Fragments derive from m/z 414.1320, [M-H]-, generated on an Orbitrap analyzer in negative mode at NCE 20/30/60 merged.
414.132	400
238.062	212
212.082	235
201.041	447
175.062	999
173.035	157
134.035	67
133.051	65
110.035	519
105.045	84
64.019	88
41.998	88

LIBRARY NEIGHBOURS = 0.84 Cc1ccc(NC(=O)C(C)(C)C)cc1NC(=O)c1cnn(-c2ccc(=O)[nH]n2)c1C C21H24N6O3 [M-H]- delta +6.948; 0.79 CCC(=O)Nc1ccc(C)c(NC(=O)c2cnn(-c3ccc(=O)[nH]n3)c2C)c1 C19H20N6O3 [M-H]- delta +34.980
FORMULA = C21H17N7O3
FRAGMENTS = 212.082 C12H10N3O-, 201.041 C9H5N4O2-, 175.062 C8H7N4O-
DIAGNOSTIC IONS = 41.998 = cyanate
GROUPS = amide, benzene ring, pyridine, pyrazole
SMILES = Cc1c(C(=O)Nc2cccc(C(=O)Nc3ccncc3)c2)cnn1-c1ccc(=O)[nH]n1
